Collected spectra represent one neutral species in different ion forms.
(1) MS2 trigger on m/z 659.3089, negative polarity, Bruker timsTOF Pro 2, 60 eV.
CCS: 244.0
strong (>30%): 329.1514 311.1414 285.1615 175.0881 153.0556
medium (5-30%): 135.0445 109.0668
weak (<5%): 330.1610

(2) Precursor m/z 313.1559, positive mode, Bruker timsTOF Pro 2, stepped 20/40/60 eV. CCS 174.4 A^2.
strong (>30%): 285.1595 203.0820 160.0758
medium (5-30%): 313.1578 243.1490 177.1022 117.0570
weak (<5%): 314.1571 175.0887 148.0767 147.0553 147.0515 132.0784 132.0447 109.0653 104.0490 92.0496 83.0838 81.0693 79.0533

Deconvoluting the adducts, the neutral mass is 330.1581 from 659.3089 as [2M-H]-; 330.1592 from 313.1559 as [M+H-H2O]+.
MolecularFormula:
C18H22N2O4
Identify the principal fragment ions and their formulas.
from the [2M-H]- precursor, 329.1514 C18H21N2O4-; 311.1414 C18H19N2O3-; 285.1615 C17H21N2O2-; 175.0881 C10H11N2O-; 153.0556 C8H9O3-
Can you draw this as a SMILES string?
O=C(CC1(C(=O)O)CCCC1)Nc1cccc(N2CCCC2=O)c1
